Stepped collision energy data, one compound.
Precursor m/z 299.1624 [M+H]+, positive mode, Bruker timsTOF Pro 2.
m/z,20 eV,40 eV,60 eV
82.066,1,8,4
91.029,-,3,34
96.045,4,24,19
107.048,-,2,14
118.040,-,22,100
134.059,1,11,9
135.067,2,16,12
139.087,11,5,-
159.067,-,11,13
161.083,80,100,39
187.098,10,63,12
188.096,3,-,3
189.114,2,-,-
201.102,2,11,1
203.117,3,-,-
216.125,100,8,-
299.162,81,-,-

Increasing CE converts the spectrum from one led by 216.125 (C11H14N5+) to one led by 118.040 (C6H4N3+).
Fragments: 216.125 C11H14N5+; 187.098 C10H11N4+; 161.083 C8H9N4+; 159.067 C8H7N4+; 139.087 C7H11N2O+; 135.067 C6H7N4+; 134.059 C8H8NO+; 118.040 C6H4N3+
Formula: C15H18N6O
Smiles: N#Cc1ccc(N2CCN(Cc3cc(C)no3)CC2)nc1N
